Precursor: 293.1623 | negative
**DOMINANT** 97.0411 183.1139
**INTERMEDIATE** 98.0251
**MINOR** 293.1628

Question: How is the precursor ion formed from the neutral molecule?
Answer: [M-H]-
Question: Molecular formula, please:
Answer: C14H22N4O3
Question: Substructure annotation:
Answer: amide, lactam
Question: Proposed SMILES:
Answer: O=C1CC(C(=O)NCCc2nc(C)no2)CN1CC(C)C
Question: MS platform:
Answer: Bruker timsTOF Pro 2
Question: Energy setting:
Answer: stepped 20/40/60 eV
Question: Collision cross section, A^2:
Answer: 178.3
